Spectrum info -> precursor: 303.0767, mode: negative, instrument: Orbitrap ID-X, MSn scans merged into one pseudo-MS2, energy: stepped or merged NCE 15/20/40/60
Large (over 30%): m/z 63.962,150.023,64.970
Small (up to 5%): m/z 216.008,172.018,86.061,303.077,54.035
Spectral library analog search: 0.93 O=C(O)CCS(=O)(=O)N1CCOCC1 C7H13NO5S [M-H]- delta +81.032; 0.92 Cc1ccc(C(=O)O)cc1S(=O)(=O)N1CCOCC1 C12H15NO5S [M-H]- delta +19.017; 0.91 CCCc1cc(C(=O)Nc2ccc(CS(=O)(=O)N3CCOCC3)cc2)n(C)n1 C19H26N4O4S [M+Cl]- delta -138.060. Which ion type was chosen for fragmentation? [M-H]-. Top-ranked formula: C10H16N4O5S. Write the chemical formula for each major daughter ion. 216.008 C6H6N3O4S-, 172.018 C5H6N3O2S-, 150.023 C4H8NO3S-, 86.061 C4H8NO-, 64.970 HO2S-, 63.962 O2S-. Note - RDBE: 5. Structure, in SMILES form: Cn1nccc1C(NS(=O)(=O)N1CCOCC1)C(=O)O.
